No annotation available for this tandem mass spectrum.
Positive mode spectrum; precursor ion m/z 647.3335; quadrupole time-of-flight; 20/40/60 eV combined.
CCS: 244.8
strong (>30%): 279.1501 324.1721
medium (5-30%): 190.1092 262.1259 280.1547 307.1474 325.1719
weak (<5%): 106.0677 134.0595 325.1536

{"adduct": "[2M+H]+", "precursor_ion": "C38H43N6O4+", "formula": "C19H21N3O2", "rdbe": "11", "groups": "amide; aniline nitrogen; benzene ring", "smiles": "CC1CC(C(N)=O)c2ccccc2N1Cc1ccc(C(N)=O)cc1", "name": "1-[(4-carbamoylphenyl)methyl]-2-methyl-1,2,3,4-tetrahydroquinoline-4-carboxamide"}
